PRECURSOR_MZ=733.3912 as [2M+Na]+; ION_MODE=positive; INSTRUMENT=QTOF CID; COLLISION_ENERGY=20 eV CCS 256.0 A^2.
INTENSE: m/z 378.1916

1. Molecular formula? C19H25N5O2
2. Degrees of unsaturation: 10
